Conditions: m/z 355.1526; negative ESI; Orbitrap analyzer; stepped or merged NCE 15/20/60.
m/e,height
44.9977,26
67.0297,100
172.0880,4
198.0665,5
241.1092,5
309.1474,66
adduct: [M+HCOO]-
neutral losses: CH2O2 (formic acid from the adduct) to 309.1474
formula: C16H18N6O
smiles: Cc1cc(NC(=O)Nc2ccc(Cn3ccnc3)cc2)nn1C
